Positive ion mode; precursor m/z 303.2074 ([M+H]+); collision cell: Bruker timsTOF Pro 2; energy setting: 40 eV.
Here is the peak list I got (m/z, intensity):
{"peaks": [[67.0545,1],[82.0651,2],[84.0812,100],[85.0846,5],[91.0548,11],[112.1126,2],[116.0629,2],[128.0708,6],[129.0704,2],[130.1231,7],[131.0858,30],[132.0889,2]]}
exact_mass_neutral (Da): 302.1994
What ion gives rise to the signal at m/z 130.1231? C7H16NO+
What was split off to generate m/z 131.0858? C8H16N2O2
Can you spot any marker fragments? 91.0548 = benzyl/tropylium; 84.0812 = tetrahydropyridinium (piperidine type)
Neutral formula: C18H26N2O2
Anyone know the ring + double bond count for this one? 7
Resolved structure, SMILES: CCOC1CCN(C(=O)NC2CCc3ccccc3C2)CC1
